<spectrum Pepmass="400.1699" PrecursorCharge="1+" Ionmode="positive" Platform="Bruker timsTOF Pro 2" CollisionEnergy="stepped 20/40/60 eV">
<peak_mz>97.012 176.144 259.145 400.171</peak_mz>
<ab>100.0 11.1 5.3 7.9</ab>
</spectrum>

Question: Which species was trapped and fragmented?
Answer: [M+H]+
Question: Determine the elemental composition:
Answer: C21H25N3O3S
Question: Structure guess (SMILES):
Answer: c1cccc(CC2CCN(C(=O)CNC(=O)C(=O)NCc3cccs3)CC2)c1
